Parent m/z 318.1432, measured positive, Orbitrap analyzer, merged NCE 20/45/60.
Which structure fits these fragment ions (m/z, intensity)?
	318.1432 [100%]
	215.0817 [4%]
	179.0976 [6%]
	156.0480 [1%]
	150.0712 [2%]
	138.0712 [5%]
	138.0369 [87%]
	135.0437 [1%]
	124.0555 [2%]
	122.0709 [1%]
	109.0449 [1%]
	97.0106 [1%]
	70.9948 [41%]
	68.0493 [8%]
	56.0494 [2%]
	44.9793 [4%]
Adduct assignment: [M+H]+
Give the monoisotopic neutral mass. 317.1362
Formulas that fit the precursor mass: C17H20FN3S (-0.9 ppm), C15H22F2NO2P (+1.0 ppm), C13H23ClF3NO2 (-3.2 ppm); 18 CHNOPSFCl formulas within 5 ppm
Formula: C17H20FN3S
Assign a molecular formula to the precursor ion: C17H21FN3S+
What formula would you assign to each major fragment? 179.0976 C10H12FN2+, 138.0712 C8H9FN+, 138.0369 C7H8NS+, 68.0493 C4H6N+
In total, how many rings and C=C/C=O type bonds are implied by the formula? 9
Identified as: 1-[(2-cyclopropyl-1,3-thiazol-4-yl)methyl]-4-(2-fluorophenyl)piperazine
Which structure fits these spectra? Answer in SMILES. Fc1ccccc1N1CCN(Cc2csc(C3CC3)n2)CC1
